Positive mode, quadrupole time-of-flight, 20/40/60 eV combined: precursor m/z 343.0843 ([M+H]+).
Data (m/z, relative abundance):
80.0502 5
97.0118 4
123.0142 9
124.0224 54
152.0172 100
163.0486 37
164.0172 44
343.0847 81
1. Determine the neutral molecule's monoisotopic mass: 342.0762
2. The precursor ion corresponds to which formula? C14H14F3N4OS+
3. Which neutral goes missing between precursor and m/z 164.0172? C6H8F3N3
4. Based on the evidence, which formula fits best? C14H13F3N4OS
5. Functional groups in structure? secondary amine, furan, pyrazole, thiazole, trifluoromethyl
6. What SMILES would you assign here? Cn1cc(CNCc2cnc(-c3ccco3)s2)c(C(F)(F)F)n1
